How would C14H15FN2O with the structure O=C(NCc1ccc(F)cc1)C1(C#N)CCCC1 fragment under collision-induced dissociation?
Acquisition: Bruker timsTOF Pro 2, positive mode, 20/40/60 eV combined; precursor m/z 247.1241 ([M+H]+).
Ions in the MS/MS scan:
  67.0553 Th, 21 (C5H7+)
  83.0292 Th, 163
  94.0664 Th, 24
  109.0452 Th, 1000 (C7H6F+)
  122.0589 Th, 28 (C7H8NO+)
Ion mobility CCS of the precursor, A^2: 158.4
